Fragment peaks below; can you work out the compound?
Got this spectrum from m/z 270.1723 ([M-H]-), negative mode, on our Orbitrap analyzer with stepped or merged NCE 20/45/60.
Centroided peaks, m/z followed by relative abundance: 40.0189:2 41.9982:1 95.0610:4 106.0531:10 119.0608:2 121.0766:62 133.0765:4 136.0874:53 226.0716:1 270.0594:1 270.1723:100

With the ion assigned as [M-H]-, the free molecule has mass 270.1723 + 1.0073 = 271.1796.
Note: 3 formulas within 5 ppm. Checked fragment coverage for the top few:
C15H21N5 -0.4 ppm, 98%
C14H25NO4 +4.5 ppm, 2%
C12H22FN5O -4.7 ppm, 99%
Tie-break: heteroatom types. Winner C15H21N5 (-0.4 ppm, RDBE 8); runner-up C12H22FN5O needs more element kinds.
Working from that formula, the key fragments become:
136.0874 C7H10N3-, loss of C8H10N2
133.0765 C8H9N2-, loss of C7H11N3
121.0766 C7H9N2-, loss of C8H11N3
106.0531 C6H6N2-, loss of C9H14N3
95.0610 C5H7N2-, loss of C10H13N3
Fragment-to-structure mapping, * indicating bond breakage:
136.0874 *N(*)c1cc(CC)nc(C)n1
133.0765 *CCC(CC*)c1ncc[nH]1
121.0766 *c1cc(CC)nc(C)n1
What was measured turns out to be CCc1cc(N2CCC(c3ncc[nH]3)CC2)nc(C)n1, i.e. C15H21N5.
